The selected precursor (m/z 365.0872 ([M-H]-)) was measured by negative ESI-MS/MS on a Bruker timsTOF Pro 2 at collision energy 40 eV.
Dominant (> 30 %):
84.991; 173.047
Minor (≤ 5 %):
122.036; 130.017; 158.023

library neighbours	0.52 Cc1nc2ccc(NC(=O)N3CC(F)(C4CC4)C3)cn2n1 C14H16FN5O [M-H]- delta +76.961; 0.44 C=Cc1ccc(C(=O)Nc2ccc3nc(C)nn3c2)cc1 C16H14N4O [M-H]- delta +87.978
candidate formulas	C16H13F3N4O3 (+1.4 ppm), C10H15F5N4O5 (-4.9 ppm), C10H22Cl2F2N6S (-7.4 ppm), C10H20F2N2O8S (+9.9 ppm); 142 CHNOPSFCl formulas within 10 ppm
formula	C16H13F3N4O3
fragments	173.047 C8H5N4O-, 84.991 CF3O-
smiles	COc1ccc(OC(F)(F)F)c(C(=O)Nc2ccc3nc(C)nn3c2)c1
name	5-methoxy-N-{2-methyl-[1,2,4]triazolo[1,5-a]pyridin-6-yl}-2-(trifluoromethoxy)benzamide
